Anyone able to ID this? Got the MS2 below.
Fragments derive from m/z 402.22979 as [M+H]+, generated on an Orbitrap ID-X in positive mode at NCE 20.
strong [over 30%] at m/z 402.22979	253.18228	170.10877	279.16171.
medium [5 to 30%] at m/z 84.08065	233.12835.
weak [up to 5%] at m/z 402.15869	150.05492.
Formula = C21H28FN5O2
Smiles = COc1cccc(NC(=O)N2CCCC(N(C)c3ncnc(C(C)C)c3F)C2)c1
